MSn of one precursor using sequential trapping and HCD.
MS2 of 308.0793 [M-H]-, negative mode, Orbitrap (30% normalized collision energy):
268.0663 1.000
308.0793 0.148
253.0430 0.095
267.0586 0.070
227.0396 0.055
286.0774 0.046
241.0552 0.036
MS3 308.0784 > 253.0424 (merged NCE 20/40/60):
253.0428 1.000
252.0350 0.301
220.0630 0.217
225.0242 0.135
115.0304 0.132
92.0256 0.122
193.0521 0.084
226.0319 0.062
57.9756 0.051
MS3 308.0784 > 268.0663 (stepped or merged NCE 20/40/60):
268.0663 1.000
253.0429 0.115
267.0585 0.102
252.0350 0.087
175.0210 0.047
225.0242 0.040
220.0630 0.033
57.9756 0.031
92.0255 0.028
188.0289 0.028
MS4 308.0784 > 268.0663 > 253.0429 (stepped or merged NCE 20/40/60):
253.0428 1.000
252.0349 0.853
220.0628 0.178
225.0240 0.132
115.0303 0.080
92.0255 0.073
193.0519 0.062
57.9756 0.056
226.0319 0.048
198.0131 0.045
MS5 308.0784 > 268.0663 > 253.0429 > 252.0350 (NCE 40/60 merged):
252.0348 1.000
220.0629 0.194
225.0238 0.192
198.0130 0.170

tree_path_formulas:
C13H12F2N5S- -(CH5F2)-> C12H7N5S-
C13H12F2N5S- -(F2H2)-> C13H10N5S- -(CH3)-> C12H7N5S- -(H)-> C12H6N5S-
1. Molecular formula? C13H13F2N5S
2. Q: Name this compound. 5-(difluoromethyl)-N-{6-ethylthieno[2,3-d]pyrimidin-4-yl}-1-methyl-1H-pyrazol-4-amine
3. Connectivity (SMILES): s1c(CC)cc2c(Nc3cnn(C)c3C(F)F)ncnc12
